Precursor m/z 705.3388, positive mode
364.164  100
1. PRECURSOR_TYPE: [2M+Na]+
2. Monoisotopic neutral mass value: 341.1739
3. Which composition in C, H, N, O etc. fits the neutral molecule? C19H23N3O3
4. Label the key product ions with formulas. 364.164 C19H23N3NaO3+
5. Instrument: Bruker timsTOF Pro 2
6. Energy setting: 20/40/60 eV combined
7. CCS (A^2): 262.4
